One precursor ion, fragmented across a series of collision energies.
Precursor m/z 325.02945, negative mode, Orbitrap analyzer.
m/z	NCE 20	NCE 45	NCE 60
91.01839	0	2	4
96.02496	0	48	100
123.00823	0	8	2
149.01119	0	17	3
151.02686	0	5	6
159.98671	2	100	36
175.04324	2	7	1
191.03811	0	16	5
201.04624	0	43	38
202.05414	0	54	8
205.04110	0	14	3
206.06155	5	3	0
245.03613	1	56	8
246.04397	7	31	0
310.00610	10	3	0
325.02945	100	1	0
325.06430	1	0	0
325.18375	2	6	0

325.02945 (C13H10FN2O5S-) is most intense at low collision energy but is overtaken by 96.02496 (C5H3FN-) at high collision energy.
adduct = [M-H]-
fragments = 310.00610 C12H7FN2O5S-, 149.01119 C7H3NO3-, 96.02496 C5H3FN-
formula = C13H11FN2O5S
smiles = COc1ccc(C(=O)O)cc1NS(=O)(=O)c1cncc(F)c1
